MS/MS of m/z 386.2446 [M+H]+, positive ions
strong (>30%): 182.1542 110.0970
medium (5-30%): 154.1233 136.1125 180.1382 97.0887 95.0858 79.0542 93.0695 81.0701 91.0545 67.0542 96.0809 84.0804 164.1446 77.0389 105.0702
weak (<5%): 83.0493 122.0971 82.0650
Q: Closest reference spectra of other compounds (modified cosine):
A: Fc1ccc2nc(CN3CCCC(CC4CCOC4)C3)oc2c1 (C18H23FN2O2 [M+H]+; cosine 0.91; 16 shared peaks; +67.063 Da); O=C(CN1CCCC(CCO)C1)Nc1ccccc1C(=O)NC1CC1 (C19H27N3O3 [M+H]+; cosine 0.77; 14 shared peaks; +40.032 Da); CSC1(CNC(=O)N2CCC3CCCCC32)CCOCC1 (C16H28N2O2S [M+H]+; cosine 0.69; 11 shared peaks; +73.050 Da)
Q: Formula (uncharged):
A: C22H31N3O3
Q: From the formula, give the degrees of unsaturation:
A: 9
Q: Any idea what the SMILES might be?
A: O=C(CN1CCCC(CC2CCOC2)C1)Nc1cccc(C(=O)NC2CC2)c1
Q: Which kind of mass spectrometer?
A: Bruker timsTOF Pro 2
Q: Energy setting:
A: 60 eV
Q: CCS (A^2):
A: 201.2
